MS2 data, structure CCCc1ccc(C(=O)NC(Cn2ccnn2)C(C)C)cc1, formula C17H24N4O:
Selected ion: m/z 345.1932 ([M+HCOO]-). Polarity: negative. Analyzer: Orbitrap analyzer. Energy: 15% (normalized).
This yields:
pico 299.1877 intens. 1000
pico 44.9976 intens. 265
pico 68.0248 intens. 86
